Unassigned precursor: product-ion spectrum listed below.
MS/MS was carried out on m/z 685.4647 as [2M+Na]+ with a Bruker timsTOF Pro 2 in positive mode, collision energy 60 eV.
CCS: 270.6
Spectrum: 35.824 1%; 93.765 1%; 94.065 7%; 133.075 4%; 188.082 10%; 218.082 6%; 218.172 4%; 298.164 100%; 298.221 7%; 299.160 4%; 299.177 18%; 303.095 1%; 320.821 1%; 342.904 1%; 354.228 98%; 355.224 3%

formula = C18H29N5O
smiles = Cn1ccc(CNC(=O)Nc2cc(C(C)(C)C)nn2C(C)(C)C)c1
